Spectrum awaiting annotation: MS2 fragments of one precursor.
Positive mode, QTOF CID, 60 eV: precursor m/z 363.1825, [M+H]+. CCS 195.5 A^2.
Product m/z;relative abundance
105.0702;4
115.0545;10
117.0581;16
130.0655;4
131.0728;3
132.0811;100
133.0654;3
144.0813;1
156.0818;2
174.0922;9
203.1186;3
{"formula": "C21H22N4O2", "smiles": "CC(=O)Nc1cccc2c1CCN(Cc1nc(-c3cccc(C)c3)no1)C2", "name": "N-(2-{[3-(3-methylphenyl)-1,2,4-oxadiazol-5-yl]methyl}-1,2,3,4-tetrahydroisoquinolin-5-yl)acetamide"}
